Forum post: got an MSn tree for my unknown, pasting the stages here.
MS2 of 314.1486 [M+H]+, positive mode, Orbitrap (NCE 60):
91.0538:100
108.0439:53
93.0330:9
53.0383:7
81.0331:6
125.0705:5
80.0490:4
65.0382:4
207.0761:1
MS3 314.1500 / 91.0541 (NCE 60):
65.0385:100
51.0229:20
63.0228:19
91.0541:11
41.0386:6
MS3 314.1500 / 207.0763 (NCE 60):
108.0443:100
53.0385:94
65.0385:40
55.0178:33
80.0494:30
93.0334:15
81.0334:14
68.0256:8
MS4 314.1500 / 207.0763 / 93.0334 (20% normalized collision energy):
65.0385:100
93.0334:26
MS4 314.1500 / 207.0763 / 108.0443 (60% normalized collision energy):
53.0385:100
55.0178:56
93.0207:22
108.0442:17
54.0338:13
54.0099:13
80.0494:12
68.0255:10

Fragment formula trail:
C17H20N3O3+, minus C10H13N3O3 gives C7H7+
C17H20N3O3+, minus C7H9N gives C10H11N2O3+, minus C4H6N2O2 gives C6H5O+
C17H20N3O3+, minus C7H9N gives C10H11N2O3+, minus C4H5NO2 gives C6H6NO+
1. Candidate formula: C17H19N3O3
2. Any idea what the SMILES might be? c1cccc(CNC(=O)CCC(=O)NN=C(C)c2ccco2)c1
